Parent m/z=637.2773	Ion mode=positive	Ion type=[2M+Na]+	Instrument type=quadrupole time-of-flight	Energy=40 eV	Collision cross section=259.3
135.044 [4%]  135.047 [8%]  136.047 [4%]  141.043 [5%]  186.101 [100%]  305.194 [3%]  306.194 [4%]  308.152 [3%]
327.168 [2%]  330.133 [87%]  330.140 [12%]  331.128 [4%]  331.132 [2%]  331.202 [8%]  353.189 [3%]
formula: C17H17N5O
smiles: Cc1ccnc(C(NC(=O)Nc2ccc(C#N)cc2)C2CC2)n1
